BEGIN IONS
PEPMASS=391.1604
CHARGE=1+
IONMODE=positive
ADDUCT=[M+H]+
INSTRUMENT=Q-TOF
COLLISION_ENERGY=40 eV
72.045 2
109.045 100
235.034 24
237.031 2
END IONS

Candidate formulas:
C19H23FN4O2S (+1.4 ppm), C19H18N8O2 (-5.5 ppm), C14H30O10S (-7.3 ppm), C16H25Cl2FN6 (+7.5 ppm), C16H24F6N2S (-8.5 ppm); 122 CHNOPSFCl formulas within 10 ppm
Determine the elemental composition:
C19H23FN4O2S
Note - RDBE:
10
2D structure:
CN(C)C(=O)N1CCC(C(=O)N=c2sccn2Cc2ccccc2F)CC1
